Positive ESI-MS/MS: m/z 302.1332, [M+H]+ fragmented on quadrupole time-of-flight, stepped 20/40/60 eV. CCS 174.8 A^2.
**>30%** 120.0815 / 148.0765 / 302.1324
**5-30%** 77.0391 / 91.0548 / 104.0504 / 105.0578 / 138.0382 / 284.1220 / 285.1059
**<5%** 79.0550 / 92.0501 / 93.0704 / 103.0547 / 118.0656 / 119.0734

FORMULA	C16H19N3OS
FRAGMENTS	285.1059 C16H17N2OS+; 148.0765 C9H10NO+; 120.0815 C8H10N+
SMILES	CN(C)c1cccc(C(=O)NCc2csc(C3CC3)n2)c1
NAME	N-[(2-cyclopropyl-1,3-thiazol-4-yl)methyl]-3-(dimethylamino)benzamide
